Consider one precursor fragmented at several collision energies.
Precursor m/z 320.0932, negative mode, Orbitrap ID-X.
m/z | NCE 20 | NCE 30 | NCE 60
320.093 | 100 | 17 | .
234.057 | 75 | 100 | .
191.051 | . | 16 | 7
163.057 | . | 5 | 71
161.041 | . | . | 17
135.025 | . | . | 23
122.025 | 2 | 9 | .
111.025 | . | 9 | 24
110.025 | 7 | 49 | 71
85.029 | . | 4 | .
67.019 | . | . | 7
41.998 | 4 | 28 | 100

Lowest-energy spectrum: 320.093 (C16H15FNO5-) on top. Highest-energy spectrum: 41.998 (CNO-) on top.
Q: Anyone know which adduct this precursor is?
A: [M-H]-
Q: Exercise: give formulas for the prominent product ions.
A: 234.057 C12H9FNO3-, 191.051 C11H8FO2-, 163.057 C10H8FO-, 161.041 C10H6FO-, 111.025 C6H4FO-, 110.025 C5H4NO2-, 41.998 CNO-
Q: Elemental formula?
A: C16H16FNO5
Q: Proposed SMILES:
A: CC(CC(=O)O)NC(=O)c1ccc(COc2ccc(F)cc2)o1
